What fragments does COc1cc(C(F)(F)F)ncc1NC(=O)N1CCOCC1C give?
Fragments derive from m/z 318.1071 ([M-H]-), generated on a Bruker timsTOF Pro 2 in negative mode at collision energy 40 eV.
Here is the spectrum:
176.0200	100	C6H3F3N2O-
187.0123	10	C7H2F3N2O-
188.0325	11
189.0289	20	C7H4F3N2O-
202.0488	12
203.0080	71	C7H2F3N2O2-
229.0597	12	C10H8F3N2O-
230.0681	11	C10H9F3N2O-
CCS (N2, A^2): 169.5
